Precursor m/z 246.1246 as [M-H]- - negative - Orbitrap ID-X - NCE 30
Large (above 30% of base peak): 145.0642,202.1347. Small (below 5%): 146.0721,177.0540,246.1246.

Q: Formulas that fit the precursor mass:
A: C13H17N3O2 (-0.8 ppm), C8H18ClN7 (+2.7 ppm), C8H17F4N3O (+4.5 ppm)
Q: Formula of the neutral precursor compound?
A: C13H17N3O2
Q: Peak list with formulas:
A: 202.1347 C12H16N3-, 177.0540 C8H7N3O2-, 145.0642 C8H7N3-
Q: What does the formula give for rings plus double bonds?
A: 7
Q: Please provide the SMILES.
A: C(C)(C)(C)n1nc(C)c2c(C(=O)O)cc(C)nc21
